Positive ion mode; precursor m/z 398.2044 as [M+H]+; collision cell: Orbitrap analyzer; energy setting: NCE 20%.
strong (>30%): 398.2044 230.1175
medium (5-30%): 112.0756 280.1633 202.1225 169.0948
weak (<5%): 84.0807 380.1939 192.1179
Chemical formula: C20H26F3N3O2
Give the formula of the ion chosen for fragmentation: C20H27F3N3O2+
Major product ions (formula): 280.1633 C12H21F3N3O+; 230.1175 C14H16NO2+; 112.0756 C6H10NO+
Structurally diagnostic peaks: 84.0807 = tetrahydropyridinium (piperidine type)
Report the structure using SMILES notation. O=C(Cc1ccccc1)N1CCCC(C(=O)N2CCN(CC(F)(F)F)CC2)C1
